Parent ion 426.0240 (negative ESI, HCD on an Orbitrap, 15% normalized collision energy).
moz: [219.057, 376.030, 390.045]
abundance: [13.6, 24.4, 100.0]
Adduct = [M+Cl]-
Neutral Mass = 391.0535
Candidate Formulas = C14H14FNO11 (-1.3 ppm), C18H12ClF2N3O3 (+2.7 ppm), C11H14F5N5OS2 (-3.6 ppm), C10H17Cl2F2N7OS (-3.7 ppm), C11H6F5N9O2 (-4.8 ppm); 97 CHNOPSFCl formulas within 5 ppm
Formula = C18H12ClF2N3O3
Precursor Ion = C18H12Cl2F2N3O3-
Fragments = 390.045 C18H11ClF2N3O3-, 376.030 C17H9ClF2N3O3-
Smiles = COc1cc(=O)n(-c2ccc(F)cc2)nc1C(=O)Nc1ccc(F)c(Cl)c1
